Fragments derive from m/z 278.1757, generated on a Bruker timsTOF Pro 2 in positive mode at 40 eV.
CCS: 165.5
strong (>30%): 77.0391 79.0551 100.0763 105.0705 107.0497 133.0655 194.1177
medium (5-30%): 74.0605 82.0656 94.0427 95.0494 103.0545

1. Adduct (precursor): [M+H]+
2. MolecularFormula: C16H23NO3
3. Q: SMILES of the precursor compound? OC(COc1ccccc1)CN1CCOCC1C1CC1
